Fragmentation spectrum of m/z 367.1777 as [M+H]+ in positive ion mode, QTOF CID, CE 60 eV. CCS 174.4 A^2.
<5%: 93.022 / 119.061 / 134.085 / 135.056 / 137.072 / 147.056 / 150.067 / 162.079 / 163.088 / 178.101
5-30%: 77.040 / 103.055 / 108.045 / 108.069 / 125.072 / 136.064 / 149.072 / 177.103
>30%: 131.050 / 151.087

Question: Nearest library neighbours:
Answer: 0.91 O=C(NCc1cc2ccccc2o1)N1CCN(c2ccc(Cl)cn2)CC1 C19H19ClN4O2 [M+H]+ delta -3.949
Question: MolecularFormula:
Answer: C20H22N4O3
Question: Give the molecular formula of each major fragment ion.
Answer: 151.087 C8H11N2O+, 131.050 C9H7O+, 108.045 C6H6NO+
Question: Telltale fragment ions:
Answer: 77.040 = phenyl
Question: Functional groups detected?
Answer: methoxy; urea; benzene ring; pyridine; piperazine; furan
Question: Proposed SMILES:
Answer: COc1ccnc(N2CCN(C(=O)NCc3cc4ccccc4o3)CC2)c1
